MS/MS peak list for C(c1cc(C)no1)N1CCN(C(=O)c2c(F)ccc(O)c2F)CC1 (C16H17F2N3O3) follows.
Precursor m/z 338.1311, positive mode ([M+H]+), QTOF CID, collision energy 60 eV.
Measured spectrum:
strong (>30%): 101.0205 129.0155 157.0102
weak (<5%): 96.0448 127.0191 226.0680
CCS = 181.6
